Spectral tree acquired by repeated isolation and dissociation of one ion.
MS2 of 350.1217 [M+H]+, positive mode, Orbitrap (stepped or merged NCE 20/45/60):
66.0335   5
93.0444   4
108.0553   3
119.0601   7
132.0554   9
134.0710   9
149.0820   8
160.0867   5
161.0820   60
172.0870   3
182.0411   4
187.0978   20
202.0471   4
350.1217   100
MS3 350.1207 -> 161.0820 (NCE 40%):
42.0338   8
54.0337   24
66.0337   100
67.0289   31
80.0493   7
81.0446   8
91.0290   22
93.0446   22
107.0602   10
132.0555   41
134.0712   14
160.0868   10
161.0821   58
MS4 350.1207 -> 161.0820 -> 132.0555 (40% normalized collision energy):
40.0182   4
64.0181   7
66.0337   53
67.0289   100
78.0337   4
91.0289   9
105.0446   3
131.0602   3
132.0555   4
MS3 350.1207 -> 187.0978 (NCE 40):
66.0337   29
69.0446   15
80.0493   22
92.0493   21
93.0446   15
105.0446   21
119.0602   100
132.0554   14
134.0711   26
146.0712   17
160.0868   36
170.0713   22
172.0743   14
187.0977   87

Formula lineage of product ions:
C16H15F3N5O+ -(C8H6F3NO)-> C8H9N4+ -(CH3N)-> C7H6N3+
C16H15F3N5O+ -(C6H4F3NO)-> C10H11N4+
FORMULA: C16H14F3N5O
SMILES: Cc1cc(N2CC(Oc3ccnc(C(F)(F)F)c3)C2)n2nccc2n1
